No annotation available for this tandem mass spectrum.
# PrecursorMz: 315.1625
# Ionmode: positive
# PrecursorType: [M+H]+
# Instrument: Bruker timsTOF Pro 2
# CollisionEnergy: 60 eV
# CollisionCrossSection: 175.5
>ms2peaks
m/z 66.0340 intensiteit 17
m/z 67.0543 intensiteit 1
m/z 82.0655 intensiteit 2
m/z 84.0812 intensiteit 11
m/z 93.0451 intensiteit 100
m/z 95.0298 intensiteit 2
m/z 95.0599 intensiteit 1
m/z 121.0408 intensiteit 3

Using [M+H]+, the arithmetic 315.1625 - 1.0073 gives 314.1552 Da for M.
Elemental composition C17H19FN4O (+3.0 ppm, RDBE 10), picked from 35 formulas within 10 ppm.
Major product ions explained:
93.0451 C5H5N2+, loss of C12H15FN2O
84.0812 C5H10N+, loss of C12H10FN3O; tetrahydropyridinium (piperidine type)
66.0340 C4H4N+, loss of C13H16FN3O
Fragments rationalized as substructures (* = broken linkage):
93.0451 *c1cnc(C)cn1
84.0812 *C1CCN(*)CC1
Thus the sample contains N-(4-fluorophenyl)-1-(5-methylpyrazine-2-carbonyl)piperidin-4-amine (C17H19FN4O), drawn as Cc1cnc(C(=O)N2CCC(Nc3ccc(F)cc3)CC2)cn1.
